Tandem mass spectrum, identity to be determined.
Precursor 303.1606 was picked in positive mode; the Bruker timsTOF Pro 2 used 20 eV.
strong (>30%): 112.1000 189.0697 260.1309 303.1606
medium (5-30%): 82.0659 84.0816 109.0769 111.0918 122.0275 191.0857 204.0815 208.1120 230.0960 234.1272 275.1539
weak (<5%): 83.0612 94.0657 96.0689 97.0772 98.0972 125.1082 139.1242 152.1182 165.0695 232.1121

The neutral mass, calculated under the [M+H]+ assumption, is 303.1606 - 1.0073 = 302.1533 Da.
Formula: C11H22N6O2S, +2.7 ppm, RDBE 4 (one of 25 candidates at 10 ppm).
The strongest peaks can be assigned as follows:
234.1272 C9H20N3O2S+, loss of C2H3N3
208.1120 C7H18N3O2S+, loss of C4H5N3
191.0857 C7H15N2O2S+, loss of C4H8N4
189.0697 C7H13N2O2S+, loss of C4H10N4
112.1000 C6H12N2+, loss of C5H11N4O2S
111.0918 C6H11N2+, loss of C5H12N4O2S
84.0816 C5H10N+, loss of C6H13N5O2S
Rough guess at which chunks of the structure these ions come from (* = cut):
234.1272 *C1CN(CCNS(C)(=O)=O)CC1N(C)C
208.1120 *C(CN(*)CCNS(C)(=O)=O)N(C)C
191.0857 *C1CN(CCNS(C)(=O)=O)CC1*
189.0697 *C1CN(CCNS(C)(=O)=O)CC1*
Compound: N-{2-[(3R,4S)-3-(dimethylamino)-4-(1H-1,2,3-triazol-1-yl)pyrrolidin-1-yl]ethyl}methanesulfonamide. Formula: C11H22N6O2S. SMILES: CN(C)C1CN(CCNS(C)(=O)=O)CC1n1ccnn1.
